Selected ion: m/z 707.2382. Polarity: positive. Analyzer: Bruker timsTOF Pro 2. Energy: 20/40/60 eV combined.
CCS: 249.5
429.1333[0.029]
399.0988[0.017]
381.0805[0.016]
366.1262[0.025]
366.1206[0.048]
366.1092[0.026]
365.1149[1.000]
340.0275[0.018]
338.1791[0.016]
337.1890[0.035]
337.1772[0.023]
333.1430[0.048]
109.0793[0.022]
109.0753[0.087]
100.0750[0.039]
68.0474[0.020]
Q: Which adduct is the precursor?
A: [2M+Na]+
Q: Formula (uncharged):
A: C15H22N2O5S
Q: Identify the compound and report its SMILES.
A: C1CC(NS(=O)(=O)c2cc(OC)ccc2OC)CCN1C(C)=O
